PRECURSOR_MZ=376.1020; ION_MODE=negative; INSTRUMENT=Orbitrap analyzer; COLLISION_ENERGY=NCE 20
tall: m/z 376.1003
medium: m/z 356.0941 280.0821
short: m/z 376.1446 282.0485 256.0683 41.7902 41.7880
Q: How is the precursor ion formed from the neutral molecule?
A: [M-H]-
Q: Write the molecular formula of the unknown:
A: C17H14F3N5O2
Q: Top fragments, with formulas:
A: 280.0821 C12H9F3N5-
Q: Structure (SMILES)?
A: FC(F)(F)C1CC(c2ccco2)Nc2c(C(=O)Nc3cccnc3)cnn21
